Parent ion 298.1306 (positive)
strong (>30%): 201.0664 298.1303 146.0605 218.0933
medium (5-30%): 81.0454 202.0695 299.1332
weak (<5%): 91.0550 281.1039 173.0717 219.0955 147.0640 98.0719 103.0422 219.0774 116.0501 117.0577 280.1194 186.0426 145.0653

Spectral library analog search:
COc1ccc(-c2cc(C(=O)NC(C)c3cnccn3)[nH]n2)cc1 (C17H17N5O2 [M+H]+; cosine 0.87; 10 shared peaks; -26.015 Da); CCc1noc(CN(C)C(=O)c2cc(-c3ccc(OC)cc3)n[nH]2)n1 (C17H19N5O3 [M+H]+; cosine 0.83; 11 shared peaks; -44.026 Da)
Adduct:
[M+H]+
Which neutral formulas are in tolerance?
C9H21Cl2N7 (-0.8 ppm), C15H15N5O2 (+2.5 ppm), C10H15F4N5O (+6.9 ppm); 27 CHNOPSFCl formulas within 10 ppm
Best-fit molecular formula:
C15H15N5O2
Ring/double-bond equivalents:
11
Proposed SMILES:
COc1ccc(-c2cc(C(=O)NCc3ncc[nH]3)[nH]n2)cc1
Instrument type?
Bruker timsTOF Pro 2
Collision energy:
20/40/60 eV combined
Collision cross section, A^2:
177.2
